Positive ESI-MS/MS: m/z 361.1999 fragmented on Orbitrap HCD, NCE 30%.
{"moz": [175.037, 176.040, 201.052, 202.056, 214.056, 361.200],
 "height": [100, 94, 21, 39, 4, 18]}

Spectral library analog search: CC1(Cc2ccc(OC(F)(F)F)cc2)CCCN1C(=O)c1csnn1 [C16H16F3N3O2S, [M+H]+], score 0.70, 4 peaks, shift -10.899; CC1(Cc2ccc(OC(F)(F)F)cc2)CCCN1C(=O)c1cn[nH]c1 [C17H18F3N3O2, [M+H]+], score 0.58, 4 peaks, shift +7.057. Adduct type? [M+Na]+. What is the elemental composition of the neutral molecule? C19H30O5. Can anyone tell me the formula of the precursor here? C19H30NaO5+. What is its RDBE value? 5.
